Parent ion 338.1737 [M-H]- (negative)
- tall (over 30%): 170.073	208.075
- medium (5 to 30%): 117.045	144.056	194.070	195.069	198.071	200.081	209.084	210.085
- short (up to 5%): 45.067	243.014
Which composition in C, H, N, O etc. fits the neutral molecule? C17H21N7O
Functional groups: methoxy; tertiary amine; pyridine; pyrrolidine; imidazole
Identified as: 3-{2-[(2S,4R)-4-methoxy-1-[(1-methyl-1H-1,2,3-triazol-5-yl)methyl]pyrrolidin-2-yl]-1H-imidazol-4-yl}pyridine
Putative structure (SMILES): c1ccc(-c2c[nH]c(C3CC(OC)CN3Cc3cnnn3C)n2)cn1
MS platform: Bruker timsTOF Pro 2
Energy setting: 60 eV
CCS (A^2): 194.2
